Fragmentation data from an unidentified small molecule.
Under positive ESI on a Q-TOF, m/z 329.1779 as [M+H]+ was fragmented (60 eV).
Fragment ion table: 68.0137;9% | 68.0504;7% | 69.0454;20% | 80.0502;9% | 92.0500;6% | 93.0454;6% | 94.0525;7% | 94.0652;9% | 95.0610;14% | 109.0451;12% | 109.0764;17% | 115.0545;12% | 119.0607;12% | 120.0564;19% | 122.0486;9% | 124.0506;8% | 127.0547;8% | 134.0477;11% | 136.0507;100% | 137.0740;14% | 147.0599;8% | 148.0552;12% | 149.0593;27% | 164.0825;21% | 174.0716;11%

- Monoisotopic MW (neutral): 328.1699
- Write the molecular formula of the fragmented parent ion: C18H22FN4O+
- Major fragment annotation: 164.0825 C8H10N3O+, 149.0593 C7H7N3O+, 136.0507 C6H6N3O+, 119.0607 C7H7N2+, 115.0545 C9H7+, 109.0764 C6H9N2+, 109.0451 C7H6F+, 69.0454 C3H5N2+
- Calculated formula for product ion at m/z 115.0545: C9H7+
- Which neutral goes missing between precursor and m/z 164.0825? C10H12FN
- Peaks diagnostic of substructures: 109.0451 = fluorobenzyl
- What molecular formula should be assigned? C18H21FN4O
- How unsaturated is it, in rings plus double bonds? 10
- Anyone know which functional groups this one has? urea; benzene ring; pyrazole; aryl fluoride
- Connectivity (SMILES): Cc1cc(F)cc2c1CN(C(=O)Nc1cn(C)nc1C1CC1)CC2
